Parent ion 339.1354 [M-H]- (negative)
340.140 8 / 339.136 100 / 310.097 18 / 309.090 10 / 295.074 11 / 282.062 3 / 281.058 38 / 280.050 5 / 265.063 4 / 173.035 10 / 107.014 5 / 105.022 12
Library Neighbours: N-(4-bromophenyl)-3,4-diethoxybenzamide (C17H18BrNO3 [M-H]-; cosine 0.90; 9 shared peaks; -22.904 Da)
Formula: C19H20N2O4
Fragments: 310.097 C17H14N2O4-; 309.090 C17H13N2O4-; 295.074 C16H11N2O4-; 281.058 C15H9N2O4-; 173.035 C9H5N2O2-
Smiles: c1cc(NC(=O)c2ccc(OCC)c(OCC)c2)cc2c1CNC2=O
Instrument: Bruker timsTOF Pro 2
Collision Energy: stepped 20/40/60 eV
Ccs: 192.9
